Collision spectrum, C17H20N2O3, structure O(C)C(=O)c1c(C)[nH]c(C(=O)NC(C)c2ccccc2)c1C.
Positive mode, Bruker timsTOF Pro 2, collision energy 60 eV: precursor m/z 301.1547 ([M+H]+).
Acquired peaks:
s > 30 %: 77.039 [C6H5+], 79.055 [C6H7+], 103.055 [C8H7+], 105.070 [C8H9+]
m 5–30 %: 92.050 [C6H6N+], 94.066 [C6H8N+], 120.045 [C7H6NO+], 122.061 [C7H8NO+], 148.040 [C8H6NO2+], 180.066 [C9H10NO3+]
w ≤ 5 %: 79.019
CCS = 172.1
